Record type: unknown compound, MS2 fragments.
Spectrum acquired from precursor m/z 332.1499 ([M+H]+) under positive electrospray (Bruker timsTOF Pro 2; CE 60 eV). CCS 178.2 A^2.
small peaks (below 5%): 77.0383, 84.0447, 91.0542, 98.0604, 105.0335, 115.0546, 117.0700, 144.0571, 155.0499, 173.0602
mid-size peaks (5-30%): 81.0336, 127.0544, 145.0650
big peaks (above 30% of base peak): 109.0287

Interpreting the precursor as [M+H]+ gives M = 332.1499 - 1.0073, i.e. 331.1426 Da.
My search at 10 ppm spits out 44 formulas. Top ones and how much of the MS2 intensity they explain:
C18H21NO5 +2.0 ppm, 100%
C16H18FN5O2 -5.5 ppm, 100%
C17H22N3O2P -7.1 ppm, 100%
C18H22ClN3O -7.6 ppm, 100%
Tie-break: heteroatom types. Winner C18H21NO5 (+2.0 ppm, RDBE 9); runner-up C16H18FN5O2 needs more element kinds.
Fragments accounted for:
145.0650 C10H9O+, loss of C8H13NO4
127.0544 C10H7+, loss of C8H15NO5
109.0287 C6H5O2+, loss of C12H17NO3
98.0604 C5H8NO+, loss of C13H14O4
81.0336 C5H5O+, loss of C13H17NO4
Spectrum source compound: COCC1CN(C(=O)c2occc2COc2ccccc2)CCO1, C18H21NO5.
